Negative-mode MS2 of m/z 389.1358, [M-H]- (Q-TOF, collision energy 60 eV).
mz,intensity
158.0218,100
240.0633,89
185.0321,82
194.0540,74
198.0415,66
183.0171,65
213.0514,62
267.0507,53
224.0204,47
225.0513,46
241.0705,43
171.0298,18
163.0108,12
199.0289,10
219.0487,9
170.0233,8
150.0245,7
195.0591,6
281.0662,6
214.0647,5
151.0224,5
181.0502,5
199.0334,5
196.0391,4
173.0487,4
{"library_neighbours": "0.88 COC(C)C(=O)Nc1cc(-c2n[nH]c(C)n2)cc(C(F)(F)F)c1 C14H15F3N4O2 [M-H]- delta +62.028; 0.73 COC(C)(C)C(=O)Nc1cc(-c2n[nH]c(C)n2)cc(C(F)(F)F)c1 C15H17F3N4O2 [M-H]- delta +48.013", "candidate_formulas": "C18H17F3N6O (+3.8 ppm), C19H22F4O4 (-6.0 ppm), C20H18F4N4 (-9.4 ppm); 137 CHNOPSFCl formulas within 10 ppm", "formula": "C18H17F3N6O", "smiles": "C#CCCC1(CCC(=O)Nc2cc(-c3n[nH]c(C)n3)cc(C(F)(F)F)c2)N=N1"}
